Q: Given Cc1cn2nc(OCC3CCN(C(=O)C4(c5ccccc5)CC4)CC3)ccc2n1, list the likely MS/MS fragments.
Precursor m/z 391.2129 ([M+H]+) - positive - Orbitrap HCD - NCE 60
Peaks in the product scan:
115.0540 8 C9H7+
117.0696 100 C9H9+
149.0232 14
150.0660 26 C7H8N3O+
